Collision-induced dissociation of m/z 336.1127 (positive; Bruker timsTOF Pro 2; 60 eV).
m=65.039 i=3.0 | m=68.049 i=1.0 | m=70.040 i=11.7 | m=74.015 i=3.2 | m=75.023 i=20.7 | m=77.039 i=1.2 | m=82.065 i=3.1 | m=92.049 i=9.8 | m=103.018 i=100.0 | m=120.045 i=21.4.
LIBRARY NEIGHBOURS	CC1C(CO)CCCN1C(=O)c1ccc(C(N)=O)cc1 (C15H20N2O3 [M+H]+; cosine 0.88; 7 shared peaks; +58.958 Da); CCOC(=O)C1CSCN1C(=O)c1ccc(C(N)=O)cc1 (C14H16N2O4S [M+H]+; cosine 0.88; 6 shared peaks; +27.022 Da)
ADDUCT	[M+H]+
CANDIDATE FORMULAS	C14H17N5O3S (+0.6 ppm), C16H18ClF4N (-2.9 ppm), C10H16F2N7O2P (-5.1 ppm), C10H19F2NO9 (+7.9 ppm); 70 CHNOPSFCl formulas within 10 ppm
FORMULA	C14H17N5O3S
FRAGMENTS	120.045 C7H6NO+, 103.018 C7H3O+, 92.049 C6H6N+, 82.065 C5H8N+, 75.023 C6H3+, 74.015 C6H2+, 70.040 C2H4N3+, 65.039 C5H5+
SMILES	n1(C2CCN(S(=O)(=O)c3ccc(C(N)=O)cc3)CC2)cncn1
